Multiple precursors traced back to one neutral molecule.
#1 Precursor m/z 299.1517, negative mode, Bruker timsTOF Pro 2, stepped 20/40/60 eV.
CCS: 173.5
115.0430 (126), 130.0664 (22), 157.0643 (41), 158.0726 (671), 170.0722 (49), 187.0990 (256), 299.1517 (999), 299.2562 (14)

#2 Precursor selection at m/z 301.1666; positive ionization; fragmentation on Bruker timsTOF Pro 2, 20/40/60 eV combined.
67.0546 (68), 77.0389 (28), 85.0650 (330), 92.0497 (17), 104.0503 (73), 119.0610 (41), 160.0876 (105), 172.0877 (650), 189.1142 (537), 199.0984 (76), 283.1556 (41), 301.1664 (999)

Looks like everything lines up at 300.1590 from 299.1517 as [M-H]-, 300.1593 from 301.1666 as [M+H]+ neutral.
Provide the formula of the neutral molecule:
C16H20N4O2
For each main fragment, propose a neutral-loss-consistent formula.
from the [M-H]- precursor, 187.0990 C10H11N4-; 170.0722 C10H8N3-; 158.0726 C9H8N3-
Tentative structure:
CC1CCC(C(=O)NCCc2nc(-c3ccccc3)n[nH]2)O1
